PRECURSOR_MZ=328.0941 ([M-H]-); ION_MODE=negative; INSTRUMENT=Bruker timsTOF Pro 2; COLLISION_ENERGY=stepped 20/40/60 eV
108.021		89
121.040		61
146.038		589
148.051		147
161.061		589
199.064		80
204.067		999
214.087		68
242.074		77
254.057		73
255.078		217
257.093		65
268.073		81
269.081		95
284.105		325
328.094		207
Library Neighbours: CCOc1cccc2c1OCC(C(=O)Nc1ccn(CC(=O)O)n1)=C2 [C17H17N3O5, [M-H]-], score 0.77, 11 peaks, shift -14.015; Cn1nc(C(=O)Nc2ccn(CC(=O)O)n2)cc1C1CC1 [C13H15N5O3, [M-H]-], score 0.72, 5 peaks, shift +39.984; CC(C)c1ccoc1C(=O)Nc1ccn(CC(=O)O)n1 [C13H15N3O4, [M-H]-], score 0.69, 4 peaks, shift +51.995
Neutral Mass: 329.1012
Candidate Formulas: C16H15N3O5 (+0.6 ppm), C11H21F2N3O2S2 (-9.0 ppm), C10H13F2N9S (+9.4 ppm); 63 CHNOPSFCl formulas within 10 ppm
Formula: C16H15N3O5
Fragments: 284.105 C15H14N3O3-; 268.073 C14H10N3O3-; 255.078 C14H11N2O3-; 204.067 C11H10NO3-; 161.061 C10H9O2-; 148.051 C7H6N3O-; 146.038 C7H4N3O-; 108.021 C4H2N3O-
Smiles: C1(C(=O)Nc2ccn(CC(=O)O)n2)=Cc2cccc(OC)c2OC1
